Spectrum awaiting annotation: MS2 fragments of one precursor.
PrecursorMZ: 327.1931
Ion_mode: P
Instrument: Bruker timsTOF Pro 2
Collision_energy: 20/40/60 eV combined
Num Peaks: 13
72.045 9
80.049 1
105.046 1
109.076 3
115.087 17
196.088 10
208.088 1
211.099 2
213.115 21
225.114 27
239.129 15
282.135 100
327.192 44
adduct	[M+H]+
formula	C17H22N6O
smiles	CN(C)C(=O)NCCNc1nc(-c2ccncc2)nc2c1CCC2
